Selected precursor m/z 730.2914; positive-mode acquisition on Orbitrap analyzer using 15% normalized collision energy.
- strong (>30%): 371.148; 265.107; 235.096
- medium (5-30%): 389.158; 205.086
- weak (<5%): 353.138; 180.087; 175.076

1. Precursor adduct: [M+NH4]+
2. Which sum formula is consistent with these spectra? C33H44O17
3. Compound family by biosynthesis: Shikimates and Phenylpropanoids / Lignans / Furofuranoid lignans
4. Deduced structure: COc1cc(C2OCC3C(c4cc(OC)c(OC5OC(CO)C(O)C(O)C5O)c(OC)c4)OCC23)ccc1OC1OC(CO)C(O)C(O)C1O
5. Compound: (+)-Medioresinol Di-O-
6. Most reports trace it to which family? Araliaceae
